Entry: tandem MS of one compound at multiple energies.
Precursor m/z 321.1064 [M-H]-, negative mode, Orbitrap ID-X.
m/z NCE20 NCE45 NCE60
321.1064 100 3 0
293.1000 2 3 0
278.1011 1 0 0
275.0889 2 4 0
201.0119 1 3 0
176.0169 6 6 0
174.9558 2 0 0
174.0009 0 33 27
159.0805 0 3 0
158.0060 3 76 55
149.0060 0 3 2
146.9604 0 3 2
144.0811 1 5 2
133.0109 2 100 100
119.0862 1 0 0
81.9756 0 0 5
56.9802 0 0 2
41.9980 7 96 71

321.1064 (C19H17N2OS-) rules the low-energy spectrum, and 133.0109 (C8H5S-) rules the high-energy one.
FRAGMENTS: 174.0009 C9H4NOS-, 158.0060 C9H4NS-, 133.0109 C8H5S-, 41.9980 CNO-
FORMULA: C19H18N2OS
SMILES: Cc1cc(C)c(C=NNC(=O)c2csc3ccccc23)c(C)c1
NAME: N'-(mesitylmethylene)-1-benzothiophene-3-carbohydrazide
